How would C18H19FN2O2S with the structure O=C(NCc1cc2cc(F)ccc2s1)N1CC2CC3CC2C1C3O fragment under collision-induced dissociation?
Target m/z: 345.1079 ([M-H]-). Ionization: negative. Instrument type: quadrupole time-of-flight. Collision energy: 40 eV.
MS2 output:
large [30-100%]: 151.0026 [C8H4FS-]
medium [5-30%]: 119.0270 / 165.1046 / 175.0892
small [0-5%]: 206.0116
CCS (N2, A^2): 183.8
